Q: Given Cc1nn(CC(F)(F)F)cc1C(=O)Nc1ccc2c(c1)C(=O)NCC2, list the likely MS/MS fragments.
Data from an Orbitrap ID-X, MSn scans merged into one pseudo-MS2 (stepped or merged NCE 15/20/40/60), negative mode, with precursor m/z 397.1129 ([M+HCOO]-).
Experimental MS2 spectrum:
{"mass_to_charge": [41.9983, 44.9977, 68.9956, 132.0454, 143.0425, 163.0487, 187.0512, 351.1074],
 "rel_int": [0.087, 0.074, 0.144, 0.060, 0.138, 0.159, 0.430, 1.000]}
